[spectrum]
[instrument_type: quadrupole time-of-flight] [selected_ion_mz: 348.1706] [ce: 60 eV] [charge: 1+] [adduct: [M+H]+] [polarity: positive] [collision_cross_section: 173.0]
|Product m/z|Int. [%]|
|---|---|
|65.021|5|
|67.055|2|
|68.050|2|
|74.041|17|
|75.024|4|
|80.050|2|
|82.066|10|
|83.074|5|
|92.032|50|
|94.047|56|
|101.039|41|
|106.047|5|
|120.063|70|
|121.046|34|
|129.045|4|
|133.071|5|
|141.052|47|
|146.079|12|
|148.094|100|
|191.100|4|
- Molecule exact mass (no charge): 347.1621
- Formula, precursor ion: C16H22F4N3O+
- Annotated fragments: 148.094 C7H12F2N+; 120.063 C5H8F2N+; 94.047 C3H6F2N+; 92.032 C3H4F2N+; 74.041 C3H5FN+
- The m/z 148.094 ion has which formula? C7H12F2N+
- Which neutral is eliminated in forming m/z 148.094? C9H10F2N2O
- Elemental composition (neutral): C16H21F4N3O
- Rings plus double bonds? 6
- Functional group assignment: tertiary amine; urea; benzene ring; piperidine; aryl fluoride
- Structure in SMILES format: O=C(NCCc1ccc(F)cc1F)NC1CCN(CC(F)F)CC1
- Title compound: 3-[1-(2,2-difluoroethyl)piperidin-4-yl]-1-[2-(2,4-difluorophenyl)ethyl]urea
